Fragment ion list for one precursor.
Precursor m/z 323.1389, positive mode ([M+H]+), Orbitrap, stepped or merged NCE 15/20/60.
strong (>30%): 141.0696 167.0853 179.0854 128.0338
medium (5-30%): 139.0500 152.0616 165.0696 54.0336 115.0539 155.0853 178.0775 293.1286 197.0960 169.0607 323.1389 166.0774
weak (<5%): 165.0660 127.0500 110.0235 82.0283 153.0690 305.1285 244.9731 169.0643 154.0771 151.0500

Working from [M+H]+: M = 323.1389 - 1.0073 = 322.1316 Da.
23 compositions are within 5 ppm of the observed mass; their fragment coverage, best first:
C19H18N2O3 -0.4 ppm, 99%
C10H20FN6O3P -0.7 ppm, 95%
C9H16F2N8O3 +0.9 ppm, 95%
Final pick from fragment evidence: C19H18N2O3, at -0.4 ppm, RDBE 12.
Formulas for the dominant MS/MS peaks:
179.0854 C14H11+, loss of C5H8N2O3
167.0853 C13H11+, loss of C6H8N2O3
152.0616 C12H8+, loss of C7H11N2O3
141.0696 C11H9+, loss of C8H10N2O3
139.0500 C6H7N2O2+, loss of C13H12O
Substructures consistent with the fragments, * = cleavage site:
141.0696 *Cc1cccc2ccccc12
Spectrum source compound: c1ccc2cccc(COC3CN(C(=O)c4coc(C)n4)C3)c2c1, C19H18N2O3.
